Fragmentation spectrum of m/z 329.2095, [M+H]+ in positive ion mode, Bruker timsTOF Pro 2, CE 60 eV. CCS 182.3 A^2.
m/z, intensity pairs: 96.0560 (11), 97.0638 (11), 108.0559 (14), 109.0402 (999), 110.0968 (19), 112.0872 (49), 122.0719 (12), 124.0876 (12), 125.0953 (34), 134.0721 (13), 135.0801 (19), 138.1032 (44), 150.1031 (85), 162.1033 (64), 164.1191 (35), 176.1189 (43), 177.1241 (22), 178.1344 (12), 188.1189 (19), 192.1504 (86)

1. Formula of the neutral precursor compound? C17H24N6O
2. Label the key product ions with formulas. 192.1504 C11H18N3+, 150.1031 C8H12N3+, 109.0402 C5H5N2O+
3. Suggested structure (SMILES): O=C(c1cc(C)n[nH]1)N1CC(c2nc(C(C)C)n[nH]2)C(C2CC2)C1
4. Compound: 5-[(3R,4R)-4-cyclopropyl-1-(3-methyl-1H-pyrazole-5-carbonyl)pyrrolidin-3-yl]-3-(propan-2-yl)-1H-1,2,4-triazole
